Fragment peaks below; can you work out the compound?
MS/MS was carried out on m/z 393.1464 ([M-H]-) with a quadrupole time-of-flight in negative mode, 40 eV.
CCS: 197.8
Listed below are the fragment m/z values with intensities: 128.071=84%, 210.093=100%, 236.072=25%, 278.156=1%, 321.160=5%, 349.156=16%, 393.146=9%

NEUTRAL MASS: 394.1529
PRECURSOR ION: C22H21N2O5-
FORMULA: C22H22N2O5
SMILES: c1(NC(=O)C(=O)N2CCC(C(=O)O)CC2)cccc(-c2ccc3c(c2)CCO3)c1
NAME: 1-({[3-(2,3-dihydro-1-benzofuran-5-yl)phenyl]carbamoyl}carbonyl)piperidine-4-carboxylic acid
